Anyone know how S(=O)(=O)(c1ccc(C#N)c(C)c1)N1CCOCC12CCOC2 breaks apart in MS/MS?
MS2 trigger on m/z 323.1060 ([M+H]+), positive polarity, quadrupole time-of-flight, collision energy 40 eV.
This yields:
#mass	I	assignment
116.0501	100	C8H6N+
83.0500	26	C5H7O+
144.0567	19
180.0120	14	C8H6NO2S+
89.0393	13	C7H5+
223.0544	6	C10H11N2O2S+
134.0607	4
Ion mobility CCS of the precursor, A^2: 183.4
